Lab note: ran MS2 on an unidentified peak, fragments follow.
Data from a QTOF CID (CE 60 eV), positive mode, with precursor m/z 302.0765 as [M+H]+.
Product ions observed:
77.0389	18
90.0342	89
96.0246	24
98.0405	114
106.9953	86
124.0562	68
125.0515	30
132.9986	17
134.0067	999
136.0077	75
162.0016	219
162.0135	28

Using [M+H]+, the arithmetic 302.0765 - 1.0073 gives 301.0692 Da for M.
Mass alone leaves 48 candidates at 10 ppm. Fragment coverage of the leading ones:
C12H13F2N3O2S -1.4 ppm, 100%
C15H12FN3OS +2.4 ppm, 100%
C13H14F2NO3P +4.3 ppm, 100%
C11H12FN3O6 -5.9 ppm, 100%
C12H10F3N3O3 +6.0 ppm, 100%
While C15H12FN3OS and C11H12FN3O6 explain an equal share of the peaks, the assignment goes to C15H12FN3OS (+2.4 ppm, RDBE 11).
Annotated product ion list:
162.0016 C8H4NOS+, loss of C7H9FN2
124.0562 C7H7FN+, loss of C8H6N2OS
98.0405 C5H5FN+, loss of C10H8N2OS
90.0342 C6H4N+, loss of C9H9FN2OS
Possible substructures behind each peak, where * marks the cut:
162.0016 *C(=O)c1ccc2ncsc2c1
124.0562 *C(C)c1cncc(F)c1
98.0405 *c1cncc(F)c1
Match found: C15H12FN3OS / CC(NC(=O)c1ccc2ncsc2c1)c1cncc(F)c1
